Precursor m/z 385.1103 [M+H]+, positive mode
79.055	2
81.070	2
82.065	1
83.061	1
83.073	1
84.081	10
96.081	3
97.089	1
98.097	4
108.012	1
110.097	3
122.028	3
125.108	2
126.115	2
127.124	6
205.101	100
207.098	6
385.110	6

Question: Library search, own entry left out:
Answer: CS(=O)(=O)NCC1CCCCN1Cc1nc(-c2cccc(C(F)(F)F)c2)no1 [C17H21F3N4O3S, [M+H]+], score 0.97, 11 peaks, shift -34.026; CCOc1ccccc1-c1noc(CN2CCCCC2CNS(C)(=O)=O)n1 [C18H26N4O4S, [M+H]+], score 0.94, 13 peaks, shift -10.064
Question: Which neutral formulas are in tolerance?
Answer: C16H21ClN4O3S (+1.9 ppm), C12H25N4O4PS2 (-6.4 ppm), C17H21F5S2 (+6.6 ppm), C10H10F6N10 (+9.4 ppm); 167 CHNOPSFCl formulas within 10 ppm
Question: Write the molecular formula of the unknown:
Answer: C16H21ClN4O3S
Question: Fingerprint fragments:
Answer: 84.081 = tetrahydropyridinium (piperidine type)
Question: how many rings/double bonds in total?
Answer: 8
Question: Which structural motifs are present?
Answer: tertiary amine; sulfonamide; benzene ring; piperidine; aryl chloride
Question: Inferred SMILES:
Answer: CS(=O)(=O)NCC1CCCCN1Cc1nc(-c2cccc(Cl)c2)no1
Question: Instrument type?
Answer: Bruker timsTOF Pro 2
Question: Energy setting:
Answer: stepped 20/40/60 eV
Question: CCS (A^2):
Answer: 190.5
